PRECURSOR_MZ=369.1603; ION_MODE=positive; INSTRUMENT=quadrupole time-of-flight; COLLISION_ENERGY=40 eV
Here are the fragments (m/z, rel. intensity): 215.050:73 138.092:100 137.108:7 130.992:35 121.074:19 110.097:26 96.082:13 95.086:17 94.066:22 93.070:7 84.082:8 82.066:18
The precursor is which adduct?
[M+H]+
Anyone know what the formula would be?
C16H24N4O4S
Can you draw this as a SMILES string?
O=C1CCC(NS(=O)(=O)c2cnn(C3CCOCC3)c2)C2(CCC2)N1
